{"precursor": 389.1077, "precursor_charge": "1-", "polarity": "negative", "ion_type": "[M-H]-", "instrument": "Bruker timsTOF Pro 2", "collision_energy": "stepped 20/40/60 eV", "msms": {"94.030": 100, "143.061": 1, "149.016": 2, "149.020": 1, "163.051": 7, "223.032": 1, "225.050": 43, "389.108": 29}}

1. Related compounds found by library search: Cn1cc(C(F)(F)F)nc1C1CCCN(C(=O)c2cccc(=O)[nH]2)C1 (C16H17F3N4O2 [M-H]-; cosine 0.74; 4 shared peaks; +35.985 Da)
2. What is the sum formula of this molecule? C21H18N4O2S
3. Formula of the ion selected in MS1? C21H17N4O2S-
4. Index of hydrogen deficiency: 15
5. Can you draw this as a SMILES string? O=C(NCCn1ccccc1=O)c1cn(-c2ccccc2)nc1-c1cccs1
